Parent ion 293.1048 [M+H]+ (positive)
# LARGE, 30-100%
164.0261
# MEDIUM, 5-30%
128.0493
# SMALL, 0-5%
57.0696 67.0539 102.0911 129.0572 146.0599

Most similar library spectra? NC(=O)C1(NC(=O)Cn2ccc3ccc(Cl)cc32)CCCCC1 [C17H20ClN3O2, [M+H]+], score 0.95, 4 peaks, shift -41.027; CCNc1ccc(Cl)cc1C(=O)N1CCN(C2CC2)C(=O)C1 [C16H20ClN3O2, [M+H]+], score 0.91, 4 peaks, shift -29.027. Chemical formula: C15H17ClN2O2. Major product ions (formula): 164.0261 C9H7ClN+, 128.0493 C9H6N+, 67.0539 C5H7+. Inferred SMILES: C1COCC1CNC(=O)Cc1c[nH]c2cc(Cl)ccc12. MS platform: Orbitrap ID-X. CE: NCE 60%.
